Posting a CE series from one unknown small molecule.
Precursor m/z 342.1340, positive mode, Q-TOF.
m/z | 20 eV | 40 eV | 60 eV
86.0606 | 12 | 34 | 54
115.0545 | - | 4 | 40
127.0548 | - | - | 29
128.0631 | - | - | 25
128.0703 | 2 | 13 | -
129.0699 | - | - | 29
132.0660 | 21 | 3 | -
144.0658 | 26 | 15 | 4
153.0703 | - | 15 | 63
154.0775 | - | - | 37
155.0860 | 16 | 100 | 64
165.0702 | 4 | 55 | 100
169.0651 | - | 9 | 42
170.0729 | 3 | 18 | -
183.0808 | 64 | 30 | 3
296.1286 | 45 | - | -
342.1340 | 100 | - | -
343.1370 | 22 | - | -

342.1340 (C19H20NO5+) dominates at low energy and 165.0702 (C13H9+) at high energy.
- Adduct: [M+H]+
- Base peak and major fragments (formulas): 296.1286 C18H18NO3+; 183.0808 C13H11O+; 170.0729 C12H10O+; 169.0651 C12H9O+; 165.0702 C13H9+; 155.0860 C12H11+; 154.0775 C12H10+; 153.0703 C12H9+
- Which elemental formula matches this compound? C19H19NO5
- Can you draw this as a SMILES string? O=C(O)C1CN(C(=O)COc2ccccc2-c2ccccc2)CCO1
